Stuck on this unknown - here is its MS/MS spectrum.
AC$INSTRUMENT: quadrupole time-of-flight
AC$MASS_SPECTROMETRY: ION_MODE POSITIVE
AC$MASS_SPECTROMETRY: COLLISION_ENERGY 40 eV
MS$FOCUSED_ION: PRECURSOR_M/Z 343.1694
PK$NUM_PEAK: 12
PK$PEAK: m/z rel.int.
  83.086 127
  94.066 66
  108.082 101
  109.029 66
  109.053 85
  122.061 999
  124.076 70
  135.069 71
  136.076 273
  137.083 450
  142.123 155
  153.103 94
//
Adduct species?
[M+H]+
Exact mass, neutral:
342.1613
Precursor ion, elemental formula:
C16H27N2O4S+
Note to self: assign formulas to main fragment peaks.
153.103 C8H13N2O+, 142.123 C8H16NO+, 137.083 C8H11NO+, 136.076 C8H10NO+, 122.061 C7H8NO+, 109.053 C6H7NO+, 108.082 C7H10N+, 83.086 C6H11+
Give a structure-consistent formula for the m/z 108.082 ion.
C7H10N+
Interpret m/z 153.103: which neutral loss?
C8H14O3S
Which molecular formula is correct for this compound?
C16H26N2O4S
Compute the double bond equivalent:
5
Annotated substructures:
amide
In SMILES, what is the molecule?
O=C(CC(C)(C)C1CC1)N1CC2(C1)C(C(=O)NC)CCS2(=O)=O
Molecule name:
2-(3-cyclopropyl-3-methylbutanoyl)-N-methyl-5,5-dioxo-5lambda6-thia-2-azaspiro[3.4]octane-8-carboxamide
